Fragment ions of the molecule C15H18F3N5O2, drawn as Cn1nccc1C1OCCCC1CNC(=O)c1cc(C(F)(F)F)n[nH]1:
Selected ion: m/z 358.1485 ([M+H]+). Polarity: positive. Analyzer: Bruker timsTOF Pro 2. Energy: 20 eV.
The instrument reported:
S, 30-100%: 167.1187 / 179.1187 / 358.1490 [C15H19F3N5O2+]
M, 5-30%: 97.0650 [C6H9O+] / 192.0386 [C6H5F3N3O+]
W, 0-5%: 163.0118 [C5H2F3N2O+]
